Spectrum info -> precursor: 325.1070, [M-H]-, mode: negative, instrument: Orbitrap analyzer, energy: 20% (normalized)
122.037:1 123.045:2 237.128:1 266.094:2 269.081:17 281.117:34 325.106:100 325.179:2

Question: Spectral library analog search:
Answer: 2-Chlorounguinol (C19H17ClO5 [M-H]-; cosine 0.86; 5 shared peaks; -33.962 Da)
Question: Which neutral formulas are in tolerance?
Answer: C13H19N4O4P (-0.4 ppm), C14H18F4O4 (+0.5 ppm), C17H20F2O2S (-2.9 ppm), C19H18O5 (-3.5 ppm), C10H20F2N6S2 (-5.0 ppm); 33 CHNOPSFCl formulas within 5 ppm
Question: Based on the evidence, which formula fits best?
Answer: C19H18O5
Question: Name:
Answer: Unguinol
Question: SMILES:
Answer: CC=C(C)c1cc(O)c(C)c2c1Oc1cc(O)cc(C)c1C(=O)O2
